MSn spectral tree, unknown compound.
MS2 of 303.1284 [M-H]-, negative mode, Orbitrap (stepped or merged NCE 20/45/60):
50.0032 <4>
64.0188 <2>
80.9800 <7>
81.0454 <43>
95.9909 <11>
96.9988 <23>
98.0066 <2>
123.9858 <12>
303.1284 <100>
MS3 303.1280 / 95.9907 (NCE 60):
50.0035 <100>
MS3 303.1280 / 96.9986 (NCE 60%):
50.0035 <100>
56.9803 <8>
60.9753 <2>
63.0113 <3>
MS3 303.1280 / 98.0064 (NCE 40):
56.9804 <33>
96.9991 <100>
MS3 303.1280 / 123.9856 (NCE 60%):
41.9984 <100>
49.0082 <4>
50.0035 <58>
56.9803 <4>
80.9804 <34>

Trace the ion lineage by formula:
C15H19N4OS-, minus C11H17N3O gives C4H2NS-
C15H19N4OS-, minus C11H16N3O gives C4H3NS-
C15H19N4OS-, minus C11H15N3O gives C4H4NS-
C15H19N4OS-, minus C10H17N3 gives C5H2NOS-
What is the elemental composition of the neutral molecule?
C15H20N4OS
Structure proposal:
Cc1nccn1CC1CCN(C(=O)Nc2cccs2)CC1
